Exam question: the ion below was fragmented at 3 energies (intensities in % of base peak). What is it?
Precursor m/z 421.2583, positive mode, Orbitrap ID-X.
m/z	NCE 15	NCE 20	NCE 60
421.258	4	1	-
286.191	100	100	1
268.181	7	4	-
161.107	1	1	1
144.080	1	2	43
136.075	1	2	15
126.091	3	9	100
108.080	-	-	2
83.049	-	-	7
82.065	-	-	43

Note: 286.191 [C17H24N3O+] is the top peak at low CE, replaced by 126.091 [C7H12NO+] once the energy is high.
adduct	[M+H]+
formula	C25H32N4O2
name	N-[2-(1H-indol-3-yl)ethyl]-2-[1-(3,4,5-trimethyl-1H-pyrrole-2-carbonyl)piperidin-4-yl]acetamide
smiles	Cc1[nH]c(C(=O)N2CCC(CC(=O)NCCc3c[nH]c4ccccc34)CC2)c(C)c1C
